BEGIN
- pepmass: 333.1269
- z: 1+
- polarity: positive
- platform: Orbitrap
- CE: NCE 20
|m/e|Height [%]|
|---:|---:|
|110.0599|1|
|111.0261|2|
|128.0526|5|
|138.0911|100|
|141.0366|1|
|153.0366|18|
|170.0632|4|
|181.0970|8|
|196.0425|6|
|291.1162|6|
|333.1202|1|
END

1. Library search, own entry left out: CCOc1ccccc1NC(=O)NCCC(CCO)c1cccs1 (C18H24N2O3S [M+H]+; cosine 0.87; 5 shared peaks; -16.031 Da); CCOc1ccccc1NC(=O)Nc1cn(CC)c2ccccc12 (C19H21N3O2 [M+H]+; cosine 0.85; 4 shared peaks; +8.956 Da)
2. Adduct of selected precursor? [M+H]+
3. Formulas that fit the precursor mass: C9H22ClFN6O2S (-0.4 ppm), C17H20N2O3S (+0.5 ppm), C15H22FO5P (+2.2 ppm), C12H20F4N2O2S (+4.4 ppm); 37 CHNOPSFCl formulas within 5 ppm
4. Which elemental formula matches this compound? C17H20N2O3S
5. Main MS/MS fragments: 291.1162 C15H19N2O2S+; 196.0425 C9H10NO2S+; 181.0970 C9H13N2O2+; 153.0366 C8H9OS+; 138.0911 C8H12NO+
6. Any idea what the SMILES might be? CCOc1ccc(NC(=O)NCCc2ccc(C(C)=O)s2)cc1
